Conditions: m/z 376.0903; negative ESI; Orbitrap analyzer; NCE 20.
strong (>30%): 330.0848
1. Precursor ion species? [M+HCOO]-
2. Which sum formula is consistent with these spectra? C15H17N5S2
3. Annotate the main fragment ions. 330.0848 C15H16N5S2-
4. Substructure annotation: thiophene, pyrimidine
5. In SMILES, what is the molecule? Cc1nnsc1CNc1ncnc2sc3c(c12)CCC(C)C3
